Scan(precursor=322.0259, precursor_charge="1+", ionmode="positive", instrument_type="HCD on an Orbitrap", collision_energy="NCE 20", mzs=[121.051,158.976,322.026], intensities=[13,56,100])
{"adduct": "[M+H]+", "candidate_formulas": "C9H12N3O6PS (+0.6 ppm), C13H9Cl2N5O (+0.6 ppm), C12H9ClN5O2P (+1.2 ppm), C13H8ClF4NO2 (+2.0 ppm), C11H13ClFN3OS2 (+4.2 ppm); 43 CHNOPSFCl formulas within 5 ppm", "formula": "C13H9Cl2N5O", "smiles": "O=C(NCc1ccc(Cl)cc1Cl)c1ccc2nncn2n1"}
